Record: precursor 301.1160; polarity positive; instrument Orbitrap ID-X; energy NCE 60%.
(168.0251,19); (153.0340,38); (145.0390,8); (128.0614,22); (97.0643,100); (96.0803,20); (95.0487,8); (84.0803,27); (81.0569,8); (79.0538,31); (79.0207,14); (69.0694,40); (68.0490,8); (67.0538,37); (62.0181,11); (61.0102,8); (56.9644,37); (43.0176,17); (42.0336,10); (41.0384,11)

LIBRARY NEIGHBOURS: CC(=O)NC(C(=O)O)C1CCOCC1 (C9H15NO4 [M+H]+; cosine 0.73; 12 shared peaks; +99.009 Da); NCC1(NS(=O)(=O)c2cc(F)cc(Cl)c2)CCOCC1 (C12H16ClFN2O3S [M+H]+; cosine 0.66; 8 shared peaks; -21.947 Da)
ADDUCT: [M+H-H2O]+
FORMULA: C14H17F3N2O3
FRAGMENTS: 168.0251 C8H4F2NO+; 97.0643 C6H9O+; 96.0803 C6H10N+; 84.0803 C5H10N+; 79.0538 C6H7+; 69.0694 C5H9+; 67.0538 C5H7+; 43.0176 C2H3O+
SMILES: O=C(NCC1(O)CCOCC1)Nc1ccccc1C(F)(F)F
